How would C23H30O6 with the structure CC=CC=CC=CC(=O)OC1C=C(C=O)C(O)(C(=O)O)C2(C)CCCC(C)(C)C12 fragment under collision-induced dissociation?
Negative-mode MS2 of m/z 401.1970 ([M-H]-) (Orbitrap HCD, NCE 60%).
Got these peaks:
- Mz:219.1380; rel_int:100; id:C14H19O2-
- Mz:203.1074; rel_int:6; id:C13H15O2-
- Mz:201.1277; rel_int:9; id:C14H17O-
- Mz:191.1436; rel_int:6; id:C13H19O-
- Mz:175.1128; rel_int:9; id:C12H15O-
- Mz:137.0605; rel_int:94; id:C8H9O2-
- Mz:135.0443; rel_int:6; id:C8H7O2-
- Mz:93.0707; rel_int:56; id:C7H9-
